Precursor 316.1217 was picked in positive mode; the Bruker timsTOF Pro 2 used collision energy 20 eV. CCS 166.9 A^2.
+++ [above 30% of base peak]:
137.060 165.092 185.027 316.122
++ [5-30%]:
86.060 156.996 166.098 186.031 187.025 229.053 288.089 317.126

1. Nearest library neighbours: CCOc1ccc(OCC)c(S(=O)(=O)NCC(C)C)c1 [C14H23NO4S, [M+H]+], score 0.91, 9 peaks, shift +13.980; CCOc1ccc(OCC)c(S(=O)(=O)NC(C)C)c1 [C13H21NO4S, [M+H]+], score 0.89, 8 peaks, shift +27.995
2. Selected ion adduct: [M+H]+
3. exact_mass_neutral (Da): 315.1140
4. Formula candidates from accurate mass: C14H21NO5S (+1.2 ppm), C17H18ClN3O (+1.9 ppm), C11H19F2NO7 (+4.6 ppm), C13H24Cl2FNO2 (-7.6 ppm), C10H23ClN3O4P (+9.4 ppm); 43 CHNOPSFCl formulas within 10 ppm
5. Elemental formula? C14H21NO5S
6. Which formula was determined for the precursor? C14H22NO5S+
7. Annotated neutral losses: C4H9NO (morpholine) to 229.053
8. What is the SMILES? CCOc1ccc(OCC)c(S(=O)(=O)N2CCOCC2)c1
